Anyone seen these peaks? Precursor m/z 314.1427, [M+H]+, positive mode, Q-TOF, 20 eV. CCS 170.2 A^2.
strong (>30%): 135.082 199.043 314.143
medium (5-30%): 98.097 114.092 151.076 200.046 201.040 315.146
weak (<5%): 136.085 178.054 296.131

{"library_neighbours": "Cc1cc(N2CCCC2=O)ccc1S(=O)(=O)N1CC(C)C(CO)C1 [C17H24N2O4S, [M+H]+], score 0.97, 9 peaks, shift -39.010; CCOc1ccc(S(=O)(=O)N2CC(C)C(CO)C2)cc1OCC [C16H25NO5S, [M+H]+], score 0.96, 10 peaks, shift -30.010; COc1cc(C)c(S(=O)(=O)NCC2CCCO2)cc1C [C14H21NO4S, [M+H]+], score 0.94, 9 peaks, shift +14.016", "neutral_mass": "313.1348", "formula": "C15H23NO4S", "rdbe": "5", "smiles": "COc1cc(C)c(S(=O)(=O)N2CC(C)C(CO)C2)cc1C", "name": "[(3S,4S)-1-(4-methoxy-2,5-dimethylbenzenesulfonyl)-4-methylpyrrolidin-3-yl]methanol"}
